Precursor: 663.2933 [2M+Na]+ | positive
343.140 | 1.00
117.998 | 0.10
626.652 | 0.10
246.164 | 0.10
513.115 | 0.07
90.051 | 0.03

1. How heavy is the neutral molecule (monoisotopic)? 320.1525
2. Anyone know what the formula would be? C20H20N2O2
3. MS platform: Bruker timsTOF Pro 2
4. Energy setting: 60 eV
5. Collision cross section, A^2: 263.3
